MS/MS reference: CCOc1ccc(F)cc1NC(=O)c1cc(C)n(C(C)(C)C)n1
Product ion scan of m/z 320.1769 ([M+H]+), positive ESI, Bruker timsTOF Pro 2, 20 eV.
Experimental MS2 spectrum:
<5%: 320.1770 [C17H23FN3O2+]; 218.0729 [C11H9FN3O+]
5-30%: 246.1041 [C13H13FN3O+]; 165.1026 [C9H13N2O+]
>30%: 264.1146 [C13H15FN3O2+]; 109.0400 [C5H5N2O+]
CCS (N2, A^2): 262.9
